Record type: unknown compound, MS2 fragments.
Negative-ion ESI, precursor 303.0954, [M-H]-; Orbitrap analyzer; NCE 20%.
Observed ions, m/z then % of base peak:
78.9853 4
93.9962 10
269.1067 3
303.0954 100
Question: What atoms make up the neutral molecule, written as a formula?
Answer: C11H20N4O2S2
Question: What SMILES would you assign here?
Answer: CC(C)c1nsc(CN2CCC(NS(C)(=O)=O)C2)n1
